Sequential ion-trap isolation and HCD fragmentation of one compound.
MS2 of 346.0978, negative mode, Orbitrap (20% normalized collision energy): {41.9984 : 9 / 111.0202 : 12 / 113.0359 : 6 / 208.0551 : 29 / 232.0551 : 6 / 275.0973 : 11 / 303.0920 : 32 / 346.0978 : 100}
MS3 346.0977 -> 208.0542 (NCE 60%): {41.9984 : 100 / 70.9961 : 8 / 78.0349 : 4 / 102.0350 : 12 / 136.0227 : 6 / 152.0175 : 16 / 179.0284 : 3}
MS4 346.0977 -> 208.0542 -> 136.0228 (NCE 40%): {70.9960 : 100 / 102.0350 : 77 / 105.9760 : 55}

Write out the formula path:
C15H16N5O3S- -(C6H6N2O2)-> C9H10N3OS-
ADDUCT	[M-H]-
FORMULA	C15H17N5O3S
SMILES	Cc1sc2nc(CN3CCN4C(=O)NC(=O)C4C3)[nH]c(=O)c2c1C
